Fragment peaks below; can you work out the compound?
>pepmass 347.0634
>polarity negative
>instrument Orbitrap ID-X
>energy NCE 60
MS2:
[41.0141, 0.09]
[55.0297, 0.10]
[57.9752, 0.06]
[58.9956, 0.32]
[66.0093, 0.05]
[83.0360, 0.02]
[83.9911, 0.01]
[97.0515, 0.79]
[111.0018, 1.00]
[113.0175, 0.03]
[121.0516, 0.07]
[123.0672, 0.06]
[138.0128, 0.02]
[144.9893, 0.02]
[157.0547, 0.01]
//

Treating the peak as [M+Cl]- leaves a neutral of 347.0634 - 34.9694 = 312.0940 Da.
Even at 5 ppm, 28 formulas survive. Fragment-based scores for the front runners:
C10H16N8S2 +0.2 ppm, 100%
C14H17FN2O3S -1.3 ppm, 63%
C9H18ClFN6OS +1.5 ppm, 97%
C8H18FN6O2PS +2.0 ppm, 100%
C12H11F3N6O -2.1 ppm, 84%
Tie-break: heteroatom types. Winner C10H16N8S2 (+0.2 ppm, RDBE 7); runner-up C8H18FN6O2PS needs more element kinds.
Proposed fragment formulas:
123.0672 C5H7N4-, loss of C5H9ClN4S2
113.0175 C4H5N2S-, loss of C6H11ClN6S
111.0018 C4H3N2S-, loss of C6H13ClN6S
97.0515 C3H5N4-, loss of C7H11ClN4S2
66.0093 C2N3-, loss of C8H16ClN5S2
58.9956 C2H3S-, loss of C8H13ClN8S
55.0297 C2H3N2-, loss of C8H13ClN6S2
41.0141 CHN2-, loss of C9H15ClN6S2
Which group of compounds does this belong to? Thiazoles
The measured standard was Tiotidine (C10H16N8S2), SMILES N(=C(N)N)c1nc(CSCCNC(=NC)NC#N)cs1.
